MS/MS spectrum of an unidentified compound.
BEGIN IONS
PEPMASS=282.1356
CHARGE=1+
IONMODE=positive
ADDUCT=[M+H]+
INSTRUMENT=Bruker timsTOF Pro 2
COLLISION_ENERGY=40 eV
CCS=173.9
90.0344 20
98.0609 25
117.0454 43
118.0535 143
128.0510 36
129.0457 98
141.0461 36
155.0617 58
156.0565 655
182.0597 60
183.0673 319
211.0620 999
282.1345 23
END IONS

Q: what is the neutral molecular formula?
C15H15N5O
Any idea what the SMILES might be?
N#Cc1cnn(-c2ccc(C(=O)N3CCCC3)cc2)c1N
Which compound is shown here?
5-amino-1-[4-(pyrrolidine-1-carbonyl)phenyl]-1H-pyrazole-4-carbonitrile
